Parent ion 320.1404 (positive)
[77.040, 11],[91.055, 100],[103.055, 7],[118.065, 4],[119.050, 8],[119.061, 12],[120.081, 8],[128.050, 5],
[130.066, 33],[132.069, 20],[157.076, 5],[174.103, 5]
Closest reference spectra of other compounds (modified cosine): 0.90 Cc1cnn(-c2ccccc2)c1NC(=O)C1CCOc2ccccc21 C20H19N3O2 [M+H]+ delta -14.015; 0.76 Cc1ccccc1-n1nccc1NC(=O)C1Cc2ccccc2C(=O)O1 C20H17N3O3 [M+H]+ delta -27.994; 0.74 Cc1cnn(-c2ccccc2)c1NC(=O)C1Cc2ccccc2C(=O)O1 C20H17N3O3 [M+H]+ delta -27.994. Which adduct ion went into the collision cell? [M+H]+. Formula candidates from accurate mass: C17H22NO3P (-1.9 ppm), C19H17N3O2 (+3.3 ppm), C12H14FN9O (+8.1 ppm); 43 CHNOPSFCl formulas within 10 ppm. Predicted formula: C19H17N3O2. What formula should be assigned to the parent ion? C19H18N3O2+. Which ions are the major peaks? 157.076 C10H9N2+, 130.066 C9H8N+, 128.050 C9H6N+, 120.081 C8H10N+, 119.050 C8H7O+, 103.055 C8H7+, 91.055 C7H7+, 77.040 C6H5+. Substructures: amide; benzene ring; pyrazole. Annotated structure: n1(-c2ccccc2)ncc(C)c1NC(=O)C1COc2ccccc21. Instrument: Bruker timsTOF Pro 2. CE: 60 eV. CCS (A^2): 170.5.
